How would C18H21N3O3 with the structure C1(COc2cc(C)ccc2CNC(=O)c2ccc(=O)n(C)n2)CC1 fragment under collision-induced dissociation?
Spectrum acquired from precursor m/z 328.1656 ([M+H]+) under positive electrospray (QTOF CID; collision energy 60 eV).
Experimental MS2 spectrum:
77.0383 (53), 79.0545 (22), 80.0127 (10), 91.0546 (100), 93.0700 (27), 103.0537 (14), 105.0698 (67), 107.0505 (9), 109.0656 (34), 111.0556 (9), 115.0551 (15), 117.0708 (9), 119.0862 (26), 121.0651 (81), 129.0706 (7), 136.0751 (50), 141.0726 (7), 145.0659 (28), 147.0796 (12), 154.0626 (11)
